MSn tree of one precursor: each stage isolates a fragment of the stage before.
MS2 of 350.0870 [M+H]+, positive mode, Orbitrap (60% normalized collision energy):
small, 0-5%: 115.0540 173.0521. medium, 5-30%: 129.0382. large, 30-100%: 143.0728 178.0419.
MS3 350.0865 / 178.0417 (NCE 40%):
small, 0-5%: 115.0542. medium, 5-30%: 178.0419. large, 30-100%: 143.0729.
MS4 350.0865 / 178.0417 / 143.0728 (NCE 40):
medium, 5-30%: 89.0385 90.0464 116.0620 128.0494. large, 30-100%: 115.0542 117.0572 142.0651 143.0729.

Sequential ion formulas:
C17H15ClF2N3O+, minus C7H6F2N2O gives C10H9ClN+, minus Cl gives C10H9N+
FORMULA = C17H14ClF2N3O
SMILES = O=C(NCCc1c[nH]c2ccc(Cl)cc12)C(F)(F)c1cccnc1
